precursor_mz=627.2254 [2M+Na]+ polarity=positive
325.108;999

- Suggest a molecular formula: C15H15FN4O2
- Which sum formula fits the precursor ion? C30H30F2N8NaO4+
- Instrument: Bruker timsTOF Pro 2
- Energy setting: 20 eV
- Collision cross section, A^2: 226.4
